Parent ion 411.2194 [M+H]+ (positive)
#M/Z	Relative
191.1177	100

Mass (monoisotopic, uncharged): 410.2118. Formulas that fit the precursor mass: C16H32F5N2O2P (-0.1 ppm), C23H27FN4O2 (+0.8 ppm), C12H30ClF3N8O2 (-2.7 ppm); 44 CHNOPSFCl formulas within 5 ppm. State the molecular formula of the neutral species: C23H27FN4O2. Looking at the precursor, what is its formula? C23H28FN4O2+. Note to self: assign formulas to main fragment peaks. 191.1177 C11H15N2O+. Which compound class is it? Organoheterocyclic compounds > Pyridopyrimidines. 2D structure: Cc1nc2n(c(=O)c1CCN1CCC(c3noc4cc(F)ccc34)CC1)CCCC2. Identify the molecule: risperidone. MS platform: Orbitrap ID-X. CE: NCE 45%.
